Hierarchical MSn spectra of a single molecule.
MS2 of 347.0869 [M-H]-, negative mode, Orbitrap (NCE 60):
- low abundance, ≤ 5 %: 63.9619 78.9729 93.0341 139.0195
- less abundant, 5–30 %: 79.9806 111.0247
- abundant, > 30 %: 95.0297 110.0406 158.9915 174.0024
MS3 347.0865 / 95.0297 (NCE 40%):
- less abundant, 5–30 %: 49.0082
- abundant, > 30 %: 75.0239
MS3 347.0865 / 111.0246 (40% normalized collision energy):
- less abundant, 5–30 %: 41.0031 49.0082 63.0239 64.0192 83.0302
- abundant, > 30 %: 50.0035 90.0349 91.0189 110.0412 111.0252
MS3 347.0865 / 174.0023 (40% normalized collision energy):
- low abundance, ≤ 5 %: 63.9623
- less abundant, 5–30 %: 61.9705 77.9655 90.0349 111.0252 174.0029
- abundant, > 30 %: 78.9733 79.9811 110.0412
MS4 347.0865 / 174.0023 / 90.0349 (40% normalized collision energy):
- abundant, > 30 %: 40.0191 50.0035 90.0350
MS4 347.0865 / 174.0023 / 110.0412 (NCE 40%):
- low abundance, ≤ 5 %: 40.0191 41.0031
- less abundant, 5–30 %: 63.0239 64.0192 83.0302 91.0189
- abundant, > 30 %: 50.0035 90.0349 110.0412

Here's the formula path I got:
C17H16FN2O3S-, minus C11H12N2O3S gives C6H4F-
FORMULA	C17H17FN2O3S
SMILES	O=C1CCC(NS(=O)(=O)c2ccc(F)cc2)C(c2ccccc2)N1
